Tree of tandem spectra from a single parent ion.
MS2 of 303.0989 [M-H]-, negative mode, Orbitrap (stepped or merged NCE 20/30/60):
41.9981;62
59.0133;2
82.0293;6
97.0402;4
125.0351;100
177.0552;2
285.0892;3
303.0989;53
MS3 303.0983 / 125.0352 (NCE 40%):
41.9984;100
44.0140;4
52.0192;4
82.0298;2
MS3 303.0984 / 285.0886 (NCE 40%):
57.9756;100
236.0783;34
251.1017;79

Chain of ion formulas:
C15H15N2O5-, minus C10H10O3 gives C5H5N2O2-
C15H15N2O5-, minus H2O gives C15H13N2O4-
formula	C15H16N2O5
smiles	COc1cccc(C(CC(=O)O)NC(=O)c2ncoc2C)c1
